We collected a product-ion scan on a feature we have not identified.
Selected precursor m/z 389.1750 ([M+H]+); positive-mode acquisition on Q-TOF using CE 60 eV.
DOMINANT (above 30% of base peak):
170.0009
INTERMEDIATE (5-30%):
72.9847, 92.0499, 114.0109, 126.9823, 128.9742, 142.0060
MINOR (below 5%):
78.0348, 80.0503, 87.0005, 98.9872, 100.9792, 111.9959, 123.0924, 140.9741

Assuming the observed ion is [M+H]+, M is 389.1750 - 1.0073 = 388.1677 Da.
Considering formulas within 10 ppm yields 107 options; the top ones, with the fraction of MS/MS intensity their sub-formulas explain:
C18H24N6O2S -1.1 ppm, 100%
C19H30Cl2N2O2 -1.8 ppm, 100%
C20H25ClN4O2 +2.9 ppm, 100%
Both C20H25ClN4O2 and C18H24N6O2S annotate the same product ions, yet the formula is C20H25ClN4O2 (+2.9 ppm, RDBE 10).
What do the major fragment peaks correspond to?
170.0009 C7H5ClNO2+, loss of C13H21N3
142.0060 C6H5ClNO+, loss of C14H21N3O
114.0109 C5H5ClN+, loss of C15H21N3O2
92.0499 C6H6N+, loss of C14H20ClN3O2
80.0503 C5H6N+, loss of C15H20ClN3O2
Our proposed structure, COc1ncc(C(=O)N2CCCC(N(C)Cc3ccccn3)CC2)cc1Cl, matches the formula C20H25ClN4O2.
